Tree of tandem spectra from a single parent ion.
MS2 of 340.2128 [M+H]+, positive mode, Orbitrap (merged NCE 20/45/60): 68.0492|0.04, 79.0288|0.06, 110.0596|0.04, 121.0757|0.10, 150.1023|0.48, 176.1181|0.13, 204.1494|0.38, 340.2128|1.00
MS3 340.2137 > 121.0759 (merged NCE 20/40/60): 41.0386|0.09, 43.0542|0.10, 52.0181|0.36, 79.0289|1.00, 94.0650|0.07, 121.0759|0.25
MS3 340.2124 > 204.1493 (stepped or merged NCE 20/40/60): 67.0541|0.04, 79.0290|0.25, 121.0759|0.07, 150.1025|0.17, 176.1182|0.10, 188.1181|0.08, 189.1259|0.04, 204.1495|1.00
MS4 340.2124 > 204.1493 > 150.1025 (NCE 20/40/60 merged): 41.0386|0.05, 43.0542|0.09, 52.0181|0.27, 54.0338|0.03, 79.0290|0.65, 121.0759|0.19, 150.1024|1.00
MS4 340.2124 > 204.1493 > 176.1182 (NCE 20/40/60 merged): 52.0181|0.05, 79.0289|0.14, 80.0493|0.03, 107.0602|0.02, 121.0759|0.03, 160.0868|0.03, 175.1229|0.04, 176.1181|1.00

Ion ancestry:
C19H26N5O+ -(C12H17N3O)-> C7H9N2+
C19H26N5O+ -(C7H8N2O)-> C12H18N3+ -(C4H6)-> C8H12N3+
C19H26N5O+ -(C7H8N2O)-> C12H18N3+ -(C2H4)-> C10H14N3+
formula	C19H25N5O
smiles	CC(C)c1nccc(N2CCC(COc3ccc(C4CC4)nn3)C2)n1
